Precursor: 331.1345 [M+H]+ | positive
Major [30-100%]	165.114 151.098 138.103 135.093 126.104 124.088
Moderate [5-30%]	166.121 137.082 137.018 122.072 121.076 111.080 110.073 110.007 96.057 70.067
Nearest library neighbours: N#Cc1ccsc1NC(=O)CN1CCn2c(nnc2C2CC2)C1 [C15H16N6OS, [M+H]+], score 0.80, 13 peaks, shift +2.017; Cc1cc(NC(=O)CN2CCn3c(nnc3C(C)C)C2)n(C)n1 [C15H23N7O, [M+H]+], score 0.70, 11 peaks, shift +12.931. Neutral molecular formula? C15H18N6OS. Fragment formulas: 135.093 C8H11N2+; 126.104 C6H12N3+; 124.088 C6H10N3+. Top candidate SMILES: c12nnc(C(C)C)n1CCN(CC(=O)Nc1sccc1C#N)C2. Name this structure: N-(3-cyanothiophen-2-yl)-2-[3-(propan-2-yl)-5H,6H,7H,8H-[1,2,4]triazolo[4,3-a]pyrazin-7-yl]acetamide. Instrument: Bruker timsTOF Pro 2. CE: 60 eV. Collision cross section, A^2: 174.3.
